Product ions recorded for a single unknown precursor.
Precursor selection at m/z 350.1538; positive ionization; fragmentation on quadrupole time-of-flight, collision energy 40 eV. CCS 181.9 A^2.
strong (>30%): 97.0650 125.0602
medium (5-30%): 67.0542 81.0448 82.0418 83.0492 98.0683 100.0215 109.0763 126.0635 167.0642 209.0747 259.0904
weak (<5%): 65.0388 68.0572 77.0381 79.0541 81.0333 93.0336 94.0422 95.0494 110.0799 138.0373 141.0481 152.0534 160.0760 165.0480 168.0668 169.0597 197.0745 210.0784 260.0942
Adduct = [M+H]+
Precursor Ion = C17H24N3O3S+
Formula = C17H23N3O3S
Groups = amide; methoxy; tertiary amine; pyrrolidine; furan; thiazole
Smiles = c1cc(CN2CCC(NC(C)=O)(c3nc(C)cs3)C2)oc1COC
